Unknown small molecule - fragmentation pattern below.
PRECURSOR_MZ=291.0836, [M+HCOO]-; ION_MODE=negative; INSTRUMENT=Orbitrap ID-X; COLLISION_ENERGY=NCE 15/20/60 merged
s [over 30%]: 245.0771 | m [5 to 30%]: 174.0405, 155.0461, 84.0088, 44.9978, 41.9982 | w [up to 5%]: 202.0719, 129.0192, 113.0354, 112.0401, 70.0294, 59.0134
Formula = C9H14N2O6
Smiles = N1(C2OC(CO)C(O)C2O)CCC(=O)NC1=O
Name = 5,6-Dihydrouridine
